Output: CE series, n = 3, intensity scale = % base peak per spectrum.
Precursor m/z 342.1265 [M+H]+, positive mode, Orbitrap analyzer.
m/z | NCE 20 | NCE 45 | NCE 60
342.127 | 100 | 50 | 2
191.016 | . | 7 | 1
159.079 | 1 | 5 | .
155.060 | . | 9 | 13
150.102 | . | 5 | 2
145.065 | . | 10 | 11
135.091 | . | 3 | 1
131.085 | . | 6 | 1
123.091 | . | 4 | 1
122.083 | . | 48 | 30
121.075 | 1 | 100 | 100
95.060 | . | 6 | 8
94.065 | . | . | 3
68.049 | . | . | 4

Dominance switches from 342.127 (C18H20N3O2S+) to 121.075 (C7H9N2+) across the collision energy range.
1. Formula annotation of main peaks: 122.083 C7H10N2+, 121.075 C7H9N2+
2. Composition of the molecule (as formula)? C18H19N3O2S
3. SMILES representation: Cc1cnn(CC2CN(S(=O)(=O)c3cccc4ccccc34)C2)c1
4. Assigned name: 4-methyl-1-{[1-(naphthalene-1-sulfonyl)azetidin-3-yl]methyl}-1H-pyrazole
